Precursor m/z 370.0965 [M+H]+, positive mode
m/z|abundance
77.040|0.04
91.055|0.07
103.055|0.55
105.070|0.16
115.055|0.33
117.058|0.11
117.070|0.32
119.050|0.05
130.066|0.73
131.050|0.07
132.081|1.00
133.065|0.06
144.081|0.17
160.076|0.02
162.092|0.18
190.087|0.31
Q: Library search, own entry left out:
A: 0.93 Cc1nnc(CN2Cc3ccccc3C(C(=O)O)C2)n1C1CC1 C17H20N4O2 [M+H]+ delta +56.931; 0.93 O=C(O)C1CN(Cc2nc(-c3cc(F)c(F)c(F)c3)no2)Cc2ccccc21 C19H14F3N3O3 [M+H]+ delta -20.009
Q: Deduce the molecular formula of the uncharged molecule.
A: C19H16ClN3O3
Q: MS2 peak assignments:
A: 132.081 C9H10N+; 130.066 C9H8N+; 103.055 C8H7+
Q: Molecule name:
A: 2-{[3-(3-chlorophenyl)-1,2,4-oxadiazol-5-yl]methyl}-1,2,3,4-tetrahydroisoquinoline-4-carboxylic acid
Q: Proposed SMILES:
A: O=C(O)C1CN(Cc2nc(-c3cccc(Cl)c3)no2)Cc2ccccc21
Q: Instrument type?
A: Bruker timsTOF Pro 2
Q: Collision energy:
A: 60 eV
Q: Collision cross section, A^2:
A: 189.2
